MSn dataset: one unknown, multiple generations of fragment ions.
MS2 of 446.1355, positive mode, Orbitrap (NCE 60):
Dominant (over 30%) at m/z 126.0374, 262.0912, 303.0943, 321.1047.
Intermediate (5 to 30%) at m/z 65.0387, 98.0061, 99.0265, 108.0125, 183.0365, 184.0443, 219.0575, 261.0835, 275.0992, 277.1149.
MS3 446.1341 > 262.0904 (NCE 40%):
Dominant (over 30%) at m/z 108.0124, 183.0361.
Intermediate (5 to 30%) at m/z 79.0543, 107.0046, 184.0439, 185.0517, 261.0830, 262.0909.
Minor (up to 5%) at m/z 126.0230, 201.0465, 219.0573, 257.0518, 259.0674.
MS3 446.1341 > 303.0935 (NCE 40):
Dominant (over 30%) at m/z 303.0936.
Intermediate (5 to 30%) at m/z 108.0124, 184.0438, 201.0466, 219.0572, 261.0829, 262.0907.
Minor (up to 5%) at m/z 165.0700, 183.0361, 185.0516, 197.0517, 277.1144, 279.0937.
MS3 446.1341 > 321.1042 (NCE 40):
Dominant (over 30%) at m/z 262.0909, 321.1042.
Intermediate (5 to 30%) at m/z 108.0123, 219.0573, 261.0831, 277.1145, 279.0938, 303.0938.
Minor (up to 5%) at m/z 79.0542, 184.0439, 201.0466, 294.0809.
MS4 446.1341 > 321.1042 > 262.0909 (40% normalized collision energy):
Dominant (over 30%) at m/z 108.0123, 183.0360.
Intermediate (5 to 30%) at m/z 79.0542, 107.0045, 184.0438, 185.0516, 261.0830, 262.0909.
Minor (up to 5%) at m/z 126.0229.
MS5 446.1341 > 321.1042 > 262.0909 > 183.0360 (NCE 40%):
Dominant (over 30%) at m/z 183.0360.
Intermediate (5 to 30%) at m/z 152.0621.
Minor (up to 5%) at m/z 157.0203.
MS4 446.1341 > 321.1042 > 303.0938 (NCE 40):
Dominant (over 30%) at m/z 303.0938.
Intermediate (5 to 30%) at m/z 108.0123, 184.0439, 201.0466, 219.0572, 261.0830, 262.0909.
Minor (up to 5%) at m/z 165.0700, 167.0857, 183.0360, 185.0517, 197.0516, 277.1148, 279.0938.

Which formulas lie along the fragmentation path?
C26H25NO2PS+ -(C6H9NOS)-> C20H16OP+
C26H25NO2PS+ -(C6H7NS)-> C20H18O2P+ -(C2H3O2)-> C18H15P+ -(C6H7)-> C12H8P+
C26H25NO2PS+ -(C6H7NS)-> C20H18O2P+ -(H2O)-> C20H16OP+
adduct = [M]+
formula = C26H25NO2PS+
smiles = Cc1ncsc1CCOC(=O)C[P+](c1ccccc1)(c1ccccc1)c1ccccc1
